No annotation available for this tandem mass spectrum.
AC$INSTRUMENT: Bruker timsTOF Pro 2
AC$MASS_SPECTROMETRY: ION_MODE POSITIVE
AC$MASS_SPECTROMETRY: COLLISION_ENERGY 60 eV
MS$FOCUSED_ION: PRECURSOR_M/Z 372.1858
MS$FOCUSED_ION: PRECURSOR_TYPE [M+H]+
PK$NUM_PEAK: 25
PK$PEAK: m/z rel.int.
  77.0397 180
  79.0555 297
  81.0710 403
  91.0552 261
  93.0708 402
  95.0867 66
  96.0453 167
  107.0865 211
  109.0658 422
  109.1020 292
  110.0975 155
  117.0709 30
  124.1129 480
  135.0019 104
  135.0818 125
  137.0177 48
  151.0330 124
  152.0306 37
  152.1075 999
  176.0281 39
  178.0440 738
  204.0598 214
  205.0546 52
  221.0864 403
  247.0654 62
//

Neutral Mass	371.1780
Fragments	178.0440 C8H8N3S+, 152.1075 C9H14NO+, 124.1129 C8H14N+
Formula	C19H25N5OS
Smiles	O=C(CC1CC2CCC(C1)N2)N1CCN(c2ncnc3sccc23)CC1
Name	2-{8-azabicyclo[3.2.1]octan-3-yl}-1-(4-{thieno[2,3-d]pyrimidin-4-yl}piperazin-1-yl)ethan-1-one
